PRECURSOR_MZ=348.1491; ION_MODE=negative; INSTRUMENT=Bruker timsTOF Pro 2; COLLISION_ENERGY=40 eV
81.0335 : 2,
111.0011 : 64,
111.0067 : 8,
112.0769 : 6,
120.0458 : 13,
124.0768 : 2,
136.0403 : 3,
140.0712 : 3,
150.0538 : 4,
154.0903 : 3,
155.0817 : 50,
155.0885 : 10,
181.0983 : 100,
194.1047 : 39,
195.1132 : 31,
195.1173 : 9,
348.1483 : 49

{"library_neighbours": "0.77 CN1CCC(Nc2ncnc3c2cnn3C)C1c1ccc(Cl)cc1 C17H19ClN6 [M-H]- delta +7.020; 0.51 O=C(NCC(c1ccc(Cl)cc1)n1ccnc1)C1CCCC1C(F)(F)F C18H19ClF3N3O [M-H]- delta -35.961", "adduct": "[M-H]-", "formula": "C18H24ClN3O2", "smiles": "CN1CCC(NC(=O)C2CCCC(=O)N2C)C1c1ccc(Cl)cc1"}
